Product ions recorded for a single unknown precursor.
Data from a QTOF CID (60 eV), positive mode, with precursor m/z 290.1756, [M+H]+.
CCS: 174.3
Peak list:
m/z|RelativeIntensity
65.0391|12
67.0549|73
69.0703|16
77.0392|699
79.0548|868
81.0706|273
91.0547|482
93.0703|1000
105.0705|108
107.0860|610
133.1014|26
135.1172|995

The [M+H]+ assignment implies a neutral mass of 290.1756 - 1.0073 = 289.1683 Da.
10 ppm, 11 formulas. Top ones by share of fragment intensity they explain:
C10H23N7OS -0.5 ppm, 100%
C17H23NO3 +1.8 ppm, 100%
C15H20FN5 -6.7 ppm, 100%
Both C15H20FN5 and C17H23NO3 rationalize the MS/MS pattern to the same extent, and the correct formula is C17H23NO3 (+1.8 ppm, RDBE 7).
Explained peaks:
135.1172 C10H15+, loss of C7H9NO3
107.0860 C8H11+, loss of C9H13NO3
93.0703 C7H9+, loss of C10H15NO3
81.0706 C6H9+, loss of C11H15NO3
79.0548 C6H7+, loss of C11H17NO3
77.0392 C6H5+, loss of C11H19NO3
67.0549 C5H7+, loss of C12H17NO3
Pieces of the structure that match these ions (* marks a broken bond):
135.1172 *C12CC3CC(CC(C3)C1)C2
Solution: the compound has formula C17H23NO3 and SMILES COCc1ccc(C(=O)NC23CC4CC(CC(C4)C2)C3)o1.
